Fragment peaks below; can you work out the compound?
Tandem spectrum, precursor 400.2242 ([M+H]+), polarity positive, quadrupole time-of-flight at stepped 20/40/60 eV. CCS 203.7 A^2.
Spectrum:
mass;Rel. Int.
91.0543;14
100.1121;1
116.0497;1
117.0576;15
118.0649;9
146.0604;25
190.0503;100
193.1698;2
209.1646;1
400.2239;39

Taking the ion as [M+H]+, the neutral mass is 400.2242 - 1.0073 = 399.2169 Da.
For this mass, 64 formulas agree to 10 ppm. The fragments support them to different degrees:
C23H25N7 -0.6 ppm, 100%
C15H29N9O2S +1.1 ppm, 100%
C22H29N3O4 +2.8 ppm, 100%
C20H26FN7O -3.4 ppm, 100%
Peak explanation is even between C22H29N3O4 and C23H25N7. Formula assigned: C22H29N3O4 (+2.8 ppm, RDBE 10).
Interpretation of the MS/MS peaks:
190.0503 C10H8NO3+, loss of C12H22N2O
146.0604 C9H8NO+, loss of C13H22N2O3
118.0649 C8H8N+, loss of C14H22N2O4
117.0576 C8H7N+, loss of C14H23N2O4
Cleaved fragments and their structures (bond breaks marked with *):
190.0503 *C(=O)c1ccc(N2CCOC2=O)cc1
These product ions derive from O=C(c1ccc(N2CCOC2=O)cc1)N1CCC(C(=O)N2CCCCCC2)CC1, molecular formula C22H29N3O4.
